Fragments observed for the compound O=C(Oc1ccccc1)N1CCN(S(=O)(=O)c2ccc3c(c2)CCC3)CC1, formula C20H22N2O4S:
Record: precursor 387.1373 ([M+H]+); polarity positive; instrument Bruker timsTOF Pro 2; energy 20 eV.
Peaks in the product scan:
117.070,3%; 145.067,2%;
181.032,13%; 293.096,100%;
295.094,7%
